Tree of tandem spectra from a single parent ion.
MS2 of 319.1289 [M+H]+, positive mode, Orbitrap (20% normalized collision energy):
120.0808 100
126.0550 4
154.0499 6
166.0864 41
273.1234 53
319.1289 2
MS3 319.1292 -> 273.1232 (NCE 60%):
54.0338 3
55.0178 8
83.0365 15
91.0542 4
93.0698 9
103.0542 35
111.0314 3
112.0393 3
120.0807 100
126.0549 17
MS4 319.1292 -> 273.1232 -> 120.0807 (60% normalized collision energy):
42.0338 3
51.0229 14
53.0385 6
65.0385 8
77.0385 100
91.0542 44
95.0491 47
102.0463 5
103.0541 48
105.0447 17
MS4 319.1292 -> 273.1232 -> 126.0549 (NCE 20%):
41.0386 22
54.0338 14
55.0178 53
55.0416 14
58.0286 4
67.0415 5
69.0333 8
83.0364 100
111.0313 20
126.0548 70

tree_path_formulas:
C16H19N2O5+ -(CH2O2)-> C15H17N2O3+ -(C7H7NO3)-> C8H10N+
C16H19N2O5+ -(CH2O2)-> C15H17N2O3+ -(C9H9NO)-> C6H8NO2+
{"formula": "C16H18N2O5", "smiles": "COc1cc(CCC(=O)NC(Cc2ccccc2)C(=O)O)on1"}
